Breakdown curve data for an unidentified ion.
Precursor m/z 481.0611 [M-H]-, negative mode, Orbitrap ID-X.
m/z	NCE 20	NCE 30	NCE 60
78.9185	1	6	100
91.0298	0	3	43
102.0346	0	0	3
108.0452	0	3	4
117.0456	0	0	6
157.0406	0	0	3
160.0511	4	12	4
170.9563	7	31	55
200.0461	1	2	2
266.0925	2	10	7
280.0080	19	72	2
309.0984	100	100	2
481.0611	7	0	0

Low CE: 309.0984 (C16H13N4O3-) most intense. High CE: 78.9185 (Br-) most intense.
Composition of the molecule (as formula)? C21H19BrN6O3. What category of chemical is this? Amino acids, peptides, and analogues. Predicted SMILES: NC(=O)c1nn(CC(=O)N2C(C(=O)Nc3cccc(Br)n3)CC3CC32)c2ccccc12. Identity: Complement factor D-IN-1.
